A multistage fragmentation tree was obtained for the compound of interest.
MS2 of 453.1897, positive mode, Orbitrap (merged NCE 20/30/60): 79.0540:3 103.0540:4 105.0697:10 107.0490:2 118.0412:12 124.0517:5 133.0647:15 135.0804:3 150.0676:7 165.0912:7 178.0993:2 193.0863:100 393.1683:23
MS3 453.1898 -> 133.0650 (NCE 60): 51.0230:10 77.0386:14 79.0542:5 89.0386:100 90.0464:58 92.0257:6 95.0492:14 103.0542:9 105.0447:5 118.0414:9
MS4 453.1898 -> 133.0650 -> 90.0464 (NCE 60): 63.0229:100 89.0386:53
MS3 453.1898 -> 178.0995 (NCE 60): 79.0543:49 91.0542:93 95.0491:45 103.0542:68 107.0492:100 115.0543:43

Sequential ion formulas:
C24H30NaO7+ -(C15H21NaO6)-> C9H9O+ -(C2H3O)-> C7H6+
C24H30NaO7+ -(C13H16NaO5)-> C11H14O2+
Question: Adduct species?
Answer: [M+Na]+
Question: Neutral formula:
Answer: C24H30O7
Question: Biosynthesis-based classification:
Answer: Shikimates and Phenylpropanoids / Lignans
Question: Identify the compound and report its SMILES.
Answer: C=CCc1cc(OC)c(OC(C)C(OC(C)=O)c2ccc(OC)c(OC)c2)c(OC)c1
Question: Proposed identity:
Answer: Maceneolignan H
